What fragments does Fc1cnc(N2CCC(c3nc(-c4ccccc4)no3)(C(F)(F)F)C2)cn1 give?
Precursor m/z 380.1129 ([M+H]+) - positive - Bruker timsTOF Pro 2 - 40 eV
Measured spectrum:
# Peak m/z	rel. int.	assignment
89.020	9	C4H3F2+
104.050	7
109.026	27	C4H4F3+
117.015	5
124.031	6
126.046	6	C5H5FN3+
137.021	100
164.062	5	C8H7FN3+
165.070	18
194.053	18	C9H6F2N3+
212.043	7	C9H5F3N3+
214.060	33
232.049	3	C9H6F4N3+
234.066	92
244.051	3
262.060	14
CCS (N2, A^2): 180.1
